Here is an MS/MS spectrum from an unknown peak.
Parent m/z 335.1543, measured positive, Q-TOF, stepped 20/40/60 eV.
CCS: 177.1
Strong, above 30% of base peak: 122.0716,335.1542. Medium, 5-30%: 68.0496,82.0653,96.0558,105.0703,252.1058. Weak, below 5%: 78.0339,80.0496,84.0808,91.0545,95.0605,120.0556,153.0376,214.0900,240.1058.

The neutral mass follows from [M+H]+ as 335.1543 - 1.0073 = 334.1470 Da.
There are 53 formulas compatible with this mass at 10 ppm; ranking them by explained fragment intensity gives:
C14H16F2N8 +1.3 ppm, 100%
C13H23FN4O3S -1.4 ppm, 100%
C16H22N4O2S +2.0 ppm, 100%
C11H23ClN8S +4.6 ppm, 100%
C13H20F2N4O4 +5.3 ppm, 100%
On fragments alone C16H22N4O2S and C14H16F2N8 are a draw. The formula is C16H22N4O2S (+2.0 ppm, RDBE 8).
Candidate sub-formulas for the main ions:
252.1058 C13H18NO2S+, loss of C3H5N3
240.1058 C12H18NO2S+, loss of C4H5N3
214.0900 C10H16NO2S+, loss of C6H7N3
122.0716 C6H8N3+, loss of C10H15NO2S
105.0703 C8H9+, loss of C8H14N4O2S
96.0558 C4H6N3+, loss of C12H17NO2S
82.0653 C5H8N+, loss of C11H15N3O2S
68.0496 C4H6N+, loss of C12H17N3O2S
The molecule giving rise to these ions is Cc1ccc(C)c(S(=O)(=O)CCNC2CCc3ncnn3C2)c1 (C16H22N4O2S).
